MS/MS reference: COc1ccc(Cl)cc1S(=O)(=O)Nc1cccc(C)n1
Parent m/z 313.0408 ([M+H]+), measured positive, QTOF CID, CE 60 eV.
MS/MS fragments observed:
80.0497 100
81.0575 74
108.0687 41
111.0003 21
75.0232 10
77.0388 10
91.0421 7
Collision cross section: 165.4
